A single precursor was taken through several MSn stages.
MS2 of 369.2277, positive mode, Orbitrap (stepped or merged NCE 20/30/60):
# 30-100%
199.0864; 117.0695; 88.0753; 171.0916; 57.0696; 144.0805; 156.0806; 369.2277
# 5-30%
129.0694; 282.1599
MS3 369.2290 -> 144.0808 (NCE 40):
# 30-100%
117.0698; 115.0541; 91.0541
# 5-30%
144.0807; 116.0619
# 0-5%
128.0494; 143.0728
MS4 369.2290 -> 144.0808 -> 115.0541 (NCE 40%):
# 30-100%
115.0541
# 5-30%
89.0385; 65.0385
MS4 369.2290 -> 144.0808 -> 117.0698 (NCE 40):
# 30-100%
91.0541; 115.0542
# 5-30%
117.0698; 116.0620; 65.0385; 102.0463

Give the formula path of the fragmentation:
C21H29N4O2+ -(C11H19N3O2)-> C10H10N+ -(CH3N)-> C9H7+
C21H29N4O2+ -(C11H19N3O2)-> C10H10N+ -(CHN)-> C9H9+
The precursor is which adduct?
[M+H]+
Which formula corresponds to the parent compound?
C21H28N4O2
Annotation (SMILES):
Cc1ccc(C(CNc2oc(C(C)(C)C)nc2C#N)N2CCOCC2)cc1
